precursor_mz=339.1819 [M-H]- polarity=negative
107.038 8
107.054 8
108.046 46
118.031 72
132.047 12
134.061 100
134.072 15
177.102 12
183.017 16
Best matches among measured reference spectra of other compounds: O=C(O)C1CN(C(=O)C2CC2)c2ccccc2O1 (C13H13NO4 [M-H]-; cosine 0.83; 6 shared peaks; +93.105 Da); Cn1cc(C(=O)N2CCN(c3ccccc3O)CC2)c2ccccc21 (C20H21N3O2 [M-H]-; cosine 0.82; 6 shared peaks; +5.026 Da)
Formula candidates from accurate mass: C14H25ClN8 (+0.3 ppm), C19H24N4O2 (-2.2 ppm), C14H30ClFN4S (+8.2 ppm); 36 CHNOPSFCl formulas within 10 ppm
Provide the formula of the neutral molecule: C19H24N4O2
Q: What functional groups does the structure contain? amide, phenol, aniline nitrogen, benzene ring, piperazine, pyrazole
Canonical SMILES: Cn1ncc2c1CC(C(=O)N1CCN(c3ccccc3O)CC1)CC2
MS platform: Bruker timsTOF Pro 2
Energy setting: 60 eV
CCS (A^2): 182.8
